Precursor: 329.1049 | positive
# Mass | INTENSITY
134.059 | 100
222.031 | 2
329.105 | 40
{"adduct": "[M+H]+", "formula": "C18H17ClN2O2", "smiles": "Cc1cc(N)ccc1C(=O)N1CCCC(=O)c2cc(Cl)ccc21", "instrument": "Orbitrap ID-X", "collision_energy": "NCE 15"}
